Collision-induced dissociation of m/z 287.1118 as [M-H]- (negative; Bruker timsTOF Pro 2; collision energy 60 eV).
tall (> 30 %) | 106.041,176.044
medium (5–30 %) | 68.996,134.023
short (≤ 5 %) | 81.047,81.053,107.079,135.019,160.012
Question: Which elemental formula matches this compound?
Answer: C12H15F3N4O
Question: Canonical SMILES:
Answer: Cc1cc(C(F)(F)F)nc(NC2CCC(=O)NC2C)n1
